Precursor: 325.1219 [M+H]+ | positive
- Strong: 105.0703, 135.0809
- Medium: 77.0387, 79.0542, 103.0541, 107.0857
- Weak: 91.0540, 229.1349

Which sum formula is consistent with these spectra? C15H20N2O4S. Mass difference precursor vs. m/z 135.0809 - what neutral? C6H10N2O3S. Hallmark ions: 77.0387 = phenyl. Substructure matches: sulfone; methoxy; benzene ring. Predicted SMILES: COc1ccc(C)cc1CS(=O)(=O)Cc1nnc(C(C)C)o1. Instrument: Bruker timsTOF Pro 2. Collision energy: 40 eV. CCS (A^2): 169.8.
